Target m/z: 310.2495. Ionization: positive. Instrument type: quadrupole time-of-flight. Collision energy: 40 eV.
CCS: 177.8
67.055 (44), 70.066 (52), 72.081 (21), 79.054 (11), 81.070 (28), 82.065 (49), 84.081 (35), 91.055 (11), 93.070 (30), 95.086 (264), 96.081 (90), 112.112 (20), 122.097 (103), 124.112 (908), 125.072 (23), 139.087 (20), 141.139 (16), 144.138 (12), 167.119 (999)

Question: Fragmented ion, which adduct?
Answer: [M+H]+
Question: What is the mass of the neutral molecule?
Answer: 309.2416
Question: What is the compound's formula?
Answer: C17H31N3O2
Question: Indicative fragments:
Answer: 84.081 = tetrahydropyridinium (piperidine type)
Question: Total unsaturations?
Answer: 4
Question: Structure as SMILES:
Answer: COCCC1(CNC(=O)NC2CCN(C3CC3)CC2)CCC1
